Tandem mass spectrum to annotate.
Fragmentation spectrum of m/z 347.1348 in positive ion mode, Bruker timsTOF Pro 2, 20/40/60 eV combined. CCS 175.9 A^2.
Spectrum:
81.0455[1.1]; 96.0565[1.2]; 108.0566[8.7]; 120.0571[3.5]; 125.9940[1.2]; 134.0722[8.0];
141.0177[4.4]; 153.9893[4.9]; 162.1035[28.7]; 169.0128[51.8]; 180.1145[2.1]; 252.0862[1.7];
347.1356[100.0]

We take [M+H]+, so the intact neutral weighs 347.1348 - 1.0073 = 346.1275 Da.
76 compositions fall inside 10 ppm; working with C17H19FN4OS (+3.4 ppm; RDBE 10).
Consistent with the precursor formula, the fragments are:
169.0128 C8H6FOS+, loss of C9H14N4
141.0177 C7H6FS+, loss of C10H14N4O
Substructure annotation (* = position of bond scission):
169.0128 *C(=O)c1c(F)cccc1SC
141.0177 *c1c(F)cccc1SC
The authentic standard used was 2-fluoro-6-(methylsulfanyl)-N-[1-(pyridazin-3-yl)piperidin-3-yl]benzamide, C17H19FN4OS, SMILES CSc1cccc(F)c1C(=O)NC1CCCN(c2cccnn2)C1.
